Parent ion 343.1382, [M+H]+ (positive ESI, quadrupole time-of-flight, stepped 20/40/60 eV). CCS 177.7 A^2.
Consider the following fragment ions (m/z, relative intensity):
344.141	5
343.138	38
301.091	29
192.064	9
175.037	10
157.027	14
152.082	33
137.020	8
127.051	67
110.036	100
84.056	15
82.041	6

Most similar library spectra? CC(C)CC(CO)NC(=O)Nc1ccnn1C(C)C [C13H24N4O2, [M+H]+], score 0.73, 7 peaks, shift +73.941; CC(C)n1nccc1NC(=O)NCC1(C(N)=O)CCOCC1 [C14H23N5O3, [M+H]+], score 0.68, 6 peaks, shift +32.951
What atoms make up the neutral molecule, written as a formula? C15H17F3N4O2
Functional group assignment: alcohol; urea; benzene ring; pyrazole; aryl fluoride
Canonical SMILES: CC(C)n1nccc1NC(=O)NC(CO)c1cc(F)c(F)c(F)c1
What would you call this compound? 1-[2-hydroxy-1-(3,4,5-trifluorophenyl)ethyl]-3-[1-(propan-2-yl)-1H-pyrazol-5-yl]urea
